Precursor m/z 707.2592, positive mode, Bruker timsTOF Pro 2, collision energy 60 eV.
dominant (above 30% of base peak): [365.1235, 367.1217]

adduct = [2M+Na]+
formula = C16H23ClN2O4
fragments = 365.1235 C16H23ClN2NaO4+
